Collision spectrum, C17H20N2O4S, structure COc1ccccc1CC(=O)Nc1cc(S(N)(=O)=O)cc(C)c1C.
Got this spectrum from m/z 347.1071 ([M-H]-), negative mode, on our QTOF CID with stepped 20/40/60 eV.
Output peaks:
strong (>30%): 225.0346 347.1075
medium (5-30%): 199.0548 106.0431 161.0721 315.0814
weak (<5%): 79.9822 213.0693
